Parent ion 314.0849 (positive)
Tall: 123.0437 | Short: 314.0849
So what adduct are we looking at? [M+H-H2O]+. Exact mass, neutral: 331.0878. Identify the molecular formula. C17H17NO4S. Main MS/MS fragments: 123.0437 C7H7O2+. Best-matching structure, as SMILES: c1(C)cc(C(=O)NCC(O)(c2ccoc2)c2cccs2)c(C)o1. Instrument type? Orbitrap ID-X. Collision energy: NCE 20%.
